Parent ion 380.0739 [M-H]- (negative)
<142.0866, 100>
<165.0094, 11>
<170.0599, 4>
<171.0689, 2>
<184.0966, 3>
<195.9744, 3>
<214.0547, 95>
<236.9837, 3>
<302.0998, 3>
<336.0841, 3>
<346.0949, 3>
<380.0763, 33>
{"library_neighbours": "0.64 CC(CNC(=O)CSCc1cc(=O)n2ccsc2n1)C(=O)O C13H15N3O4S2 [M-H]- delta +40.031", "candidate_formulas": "C15H15N3O9 (+0.9 ppm), C16H19N3O4S2 (-1.4 ppm), C11H15Cl2F2N9 (+4.3 ppm); 150 CHNOPSFCl formulas within 10 ppm", "formula": "C16H19N3O4S2", "precursor_ion": "C16H18N3O4S2-", "smiles": "CC1CCC(C(=O)O)CN1C(=O)CSCc1cc(=O)n2ccsc2n1", "instrument": "Bruker timsTOF Pro 2", "collision_energy": "20 eV", "ccs": "191.1"}
